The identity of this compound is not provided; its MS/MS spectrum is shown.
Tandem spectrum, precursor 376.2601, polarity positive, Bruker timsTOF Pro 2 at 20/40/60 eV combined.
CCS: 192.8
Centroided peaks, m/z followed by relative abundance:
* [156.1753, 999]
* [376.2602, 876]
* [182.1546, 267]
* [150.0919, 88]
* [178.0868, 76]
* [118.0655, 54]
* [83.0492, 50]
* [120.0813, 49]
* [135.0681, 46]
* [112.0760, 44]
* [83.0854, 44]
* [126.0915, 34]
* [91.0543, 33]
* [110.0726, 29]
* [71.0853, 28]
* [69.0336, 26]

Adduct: [M+H]+. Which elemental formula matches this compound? C21H33N3O3. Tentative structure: COCC(=O)Nc1cccc(CNC(=O)N2CCC(C)(C)CC(C)(C)C2)c1.
